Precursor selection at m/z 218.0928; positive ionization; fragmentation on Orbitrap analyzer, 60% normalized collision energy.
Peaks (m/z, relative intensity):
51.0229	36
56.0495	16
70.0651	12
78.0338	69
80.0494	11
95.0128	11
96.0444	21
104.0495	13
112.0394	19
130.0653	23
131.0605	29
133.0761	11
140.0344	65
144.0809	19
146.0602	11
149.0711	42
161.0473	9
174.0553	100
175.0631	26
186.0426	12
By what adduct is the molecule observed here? [M+H]+
Formula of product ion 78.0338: C5H4N+
What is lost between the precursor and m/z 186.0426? CH6N
What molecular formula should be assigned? C11H11N3O2
double_bond_equivalents: 8
Which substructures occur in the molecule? carboxylic acid; pyridine; pyrazole
SMILES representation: Cc1cc(C)n(-c2ccc(C(=O)O)cn2)n1
